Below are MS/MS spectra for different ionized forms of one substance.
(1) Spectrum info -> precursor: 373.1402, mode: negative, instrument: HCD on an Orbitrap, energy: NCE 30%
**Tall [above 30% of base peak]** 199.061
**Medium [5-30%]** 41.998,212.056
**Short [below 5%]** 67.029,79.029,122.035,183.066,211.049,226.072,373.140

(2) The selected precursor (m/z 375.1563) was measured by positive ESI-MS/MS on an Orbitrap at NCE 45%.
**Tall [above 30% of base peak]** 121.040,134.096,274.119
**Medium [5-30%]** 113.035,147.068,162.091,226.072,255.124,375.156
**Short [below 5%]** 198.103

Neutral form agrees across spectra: 374.1475 from 373.1402 as [M-H]-; 374.1490 from 375.1563 as [M+H]+.
FORMULA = C20H18N6O2
FRAGMENTS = from the [M+H]+ precursor, 226.072 C11H8N5O+; 198.103 C12H12N3+; 162.091 C10H12NO+; 147.068 C9H9NO+; 134.096 C9H12N+
CLASS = Benzene and substituted derivatives / Anilides
SMILES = Cc1ccc(C)c(NC(=O)Cn2cnc(-c3noc(-c4ccncc4)n3)c2)c1
